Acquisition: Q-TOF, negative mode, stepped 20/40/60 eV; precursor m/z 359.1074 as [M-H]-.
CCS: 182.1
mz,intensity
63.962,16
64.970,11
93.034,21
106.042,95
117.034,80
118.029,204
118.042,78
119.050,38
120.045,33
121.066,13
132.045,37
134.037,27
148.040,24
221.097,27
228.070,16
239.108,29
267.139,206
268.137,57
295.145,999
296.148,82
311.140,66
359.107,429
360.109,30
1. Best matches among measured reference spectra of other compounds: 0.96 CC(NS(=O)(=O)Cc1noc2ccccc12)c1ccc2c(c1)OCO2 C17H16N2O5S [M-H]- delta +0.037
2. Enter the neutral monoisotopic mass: 360.1144
3. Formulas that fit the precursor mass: C18H20N2O4S (+0.8 ppm), C17H22ClFO5 (+1.9 ppm), C15H27ClF2OS2 (-3.7 ppm), C14H20N2O9 (-6.1 ppm); 107 CHNOPSFCl formulas within 10 ppm
4. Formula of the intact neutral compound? C18H20N2O4S
5. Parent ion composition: C18H19N2O4S-
6. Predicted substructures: sulfonamide; benzene ring
7. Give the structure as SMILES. CCOc1cccc(C(C)NS(=O)(=O)Cc2noc3ccccc23)c1
